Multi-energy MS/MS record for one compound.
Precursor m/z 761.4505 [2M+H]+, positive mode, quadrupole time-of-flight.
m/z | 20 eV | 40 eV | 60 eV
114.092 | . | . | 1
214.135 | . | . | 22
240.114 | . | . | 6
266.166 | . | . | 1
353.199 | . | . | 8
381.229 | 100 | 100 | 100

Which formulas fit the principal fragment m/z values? 381.229 C22H29N4O2+, 214.135 C13H16N3+. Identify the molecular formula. C22H28N4O2. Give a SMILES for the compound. O=C(Nc1ccc(-c2ncc3n2CCCC3)cc1)C1(N2CCOCC2)CCC1.
